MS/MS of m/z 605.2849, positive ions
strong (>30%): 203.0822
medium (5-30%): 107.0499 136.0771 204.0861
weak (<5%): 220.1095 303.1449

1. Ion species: [2M+H]+
2. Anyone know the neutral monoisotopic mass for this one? 302.1379
3. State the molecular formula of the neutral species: C15H18N4O3
4. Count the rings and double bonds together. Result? 9
5. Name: 3-cyclopropyl-1-[(2-methoxyphenyl)(5-methyl-1,2,4-oxadiazol-3-yl)methyl]urea
6. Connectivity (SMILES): COc1ccccc1C(NC(=O)NC1CC1)c1noc(C)n1
7. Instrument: Bruker timsTOF Pro 2
8. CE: 40 eV
9. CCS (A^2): 245.6
